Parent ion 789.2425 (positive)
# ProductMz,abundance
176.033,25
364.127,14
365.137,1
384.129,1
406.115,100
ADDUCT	[2M+Na]+
FORMULA	C18H17F4N3O2
NAME	N-[1-(2-fluorophenyl)-2-oxopyrrolidin-3-yl]-N,1-dimethyl-4-(trifluoromethyl)-1H-pyrrole-3-carboxamide
SMILES	CN(C(=O)c1cn(C)cc1C(F)(F)F)C1CCN(c2ccccc2F)C1=O
INSTRUMENT	Bruker timsTOF Pro 2
COLLISION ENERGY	60 eV
CCS	256.8
